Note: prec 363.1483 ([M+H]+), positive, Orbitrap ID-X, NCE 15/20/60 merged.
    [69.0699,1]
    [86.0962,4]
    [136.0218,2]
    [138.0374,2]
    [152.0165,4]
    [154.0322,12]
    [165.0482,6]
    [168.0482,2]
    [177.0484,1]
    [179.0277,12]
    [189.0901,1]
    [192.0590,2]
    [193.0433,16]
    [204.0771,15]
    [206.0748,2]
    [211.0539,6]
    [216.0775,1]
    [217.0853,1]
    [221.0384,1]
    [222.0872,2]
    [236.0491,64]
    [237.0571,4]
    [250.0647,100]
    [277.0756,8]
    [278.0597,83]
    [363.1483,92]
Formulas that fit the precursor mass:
C17H22N4O3S (-0.7 ppm), C16H30Cl2F2S (-0.9 ppm), C12H22F4N4O2S (+2.9 ppm), C16H26O7S (+3.0 ppm), C19H23ClN2O3 (+3.6 ppm); 45 CHNOPSFCl formulas within 5 ppm
Formula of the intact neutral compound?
C17H22N4O3S
Exercise: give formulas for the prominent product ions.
278.0597 C12H12N3O3S+; 250.0647 C11H12N3O2S+; 236.0491 C10H10N3O2S+
Predicted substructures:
amide; thioether; pyridine; pyrimidine
Which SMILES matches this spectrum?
Cc1cnc2c(c1SCC(=O)NC1CCCC1)c(=O)n(C)c(=O)n2C
